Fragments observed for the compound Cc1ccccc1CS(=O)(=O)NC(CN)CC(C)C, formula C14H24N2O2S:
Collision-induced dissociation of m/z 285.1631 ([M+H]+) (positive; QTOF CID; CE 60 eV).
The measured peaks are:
MZ <- c(77.0389, 79.0547, 103.0549, 105.0701)
height <- c(375, 306, 256, 999)
ion <- c("C6H5+", "C6H7+", "C8H7+", "C8H9+")
